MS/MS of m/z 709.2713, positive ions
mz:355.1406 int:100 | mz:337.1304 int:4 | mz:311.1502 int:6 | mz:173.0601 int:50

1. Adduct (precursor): [2M+H]+
2. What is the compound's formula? C18H18N4O4
3. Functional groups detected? carboxylic acid; amide; benzene ring; furan
4. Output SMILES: Cc1cc2occ(C(=O)N3Cc4nnc(C)n4CC3C(=O)O)c2cc1C
5. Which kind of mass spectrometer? Bruker timsTOF Pro 2
6. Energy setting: stepped 20/40/60 eV
7. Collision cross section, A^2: 258.1
